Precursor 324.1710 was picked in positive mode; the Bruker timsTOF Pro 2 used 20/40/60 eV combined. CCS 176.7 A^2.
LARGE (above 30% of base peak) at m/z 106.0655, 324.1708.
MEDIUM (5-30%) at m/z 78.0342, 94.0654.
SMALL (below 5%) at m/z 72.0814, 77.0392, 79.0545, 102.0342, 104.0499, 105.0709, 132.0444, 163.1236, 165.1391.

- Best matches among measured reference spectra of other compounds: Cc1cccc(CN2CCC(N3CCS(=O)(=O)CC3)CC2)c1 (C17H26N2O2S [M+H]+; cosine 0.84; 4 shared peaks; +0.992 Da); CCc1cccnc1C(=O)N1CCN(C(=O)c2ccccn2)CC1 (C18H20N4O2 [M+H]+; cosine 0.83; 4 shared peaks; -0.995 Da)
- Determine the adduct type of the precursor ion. [M+H]+
- Possible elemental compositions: C19H21N3O2 (+1.1 ppm), C9H22FN9OS (-4.6 ppm), C14H27FNO4P (-7.6 ppm); 29 CHNOPSFCl formulas within 10 ppm
- Formula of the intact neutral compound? C19H21N3O2
- Assign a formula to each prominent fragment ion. 106.0655 C7H8N+; 102.0342 C7H4N+; 94.0654 C6H8N+; 78.0342 C5H4N+
- Double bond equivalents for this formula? 11
- Groups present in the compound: amide; nitrile; benzene ring; pyridine
- Any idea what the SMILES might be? CCCN(CCc1ccccn1)C(=O)COc1ccc(C#N)cc1
